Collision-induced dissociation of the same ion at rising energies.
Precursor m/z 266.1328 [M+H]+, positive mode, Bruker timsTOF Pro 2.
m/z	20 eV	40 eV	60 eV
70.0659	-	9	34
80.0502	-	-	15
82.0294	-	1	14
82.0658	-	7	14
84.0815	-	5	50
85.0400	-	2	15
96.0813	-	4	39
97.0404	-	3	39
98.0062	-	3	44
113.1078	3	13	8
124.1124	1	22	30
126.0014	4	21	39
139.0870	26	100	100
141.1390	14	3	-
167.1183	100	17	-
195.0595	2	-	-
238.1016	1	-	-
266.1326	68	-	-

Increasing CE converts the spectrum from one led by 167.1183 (C9H15N2O+) to one led by 139.0870 (C7H11N2O+).
formula	C13H19N3OS
smiles	O=C(Nc1ccsc1)N1CCC(N2CCCC2)C1
